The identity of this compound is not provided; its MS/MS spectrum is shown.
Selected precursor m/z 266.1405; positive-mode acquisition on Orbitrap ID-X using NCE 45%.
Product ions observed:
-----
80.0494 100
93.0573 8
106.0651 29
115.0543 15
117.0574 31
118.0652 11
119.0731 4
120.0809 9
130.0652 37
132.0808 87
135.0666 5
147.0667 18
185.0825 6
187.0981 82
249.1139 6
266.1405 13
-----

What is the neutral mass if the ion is [M+H]+? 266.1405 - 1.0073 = 265.1332 Da.
Formula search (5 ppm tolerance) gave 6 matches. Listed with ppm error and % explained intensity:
C15H15N5 +1.8 ppm, 100%
C7H16F5N5 +2.4 ppm, 24%
C12H16FN5O -2.5 ppm, 97%
Most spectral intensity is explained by C15H15N5; it sits at +1.8 ppm with RDBE 11.
Taking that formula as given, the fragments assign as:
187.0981 C10H11N4+, loss of C5H5N
147.0667 C7H7N4+, loss of C8H9N
132.0808 C9H10N+, loss of C6H6N4
130.0652 C9H8N+, loss of C6H8N4
117.0574 C8H7N+, loss of C7H9N4
106.0651 C7H8N+, loss of C8H8N4
80.0494 C5H6N+, loss of C10H10N4
The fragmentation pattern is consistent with Cc1cc(C#N)nc(N2CCCC2c2cccnc2)n1, formula C15H15N5.
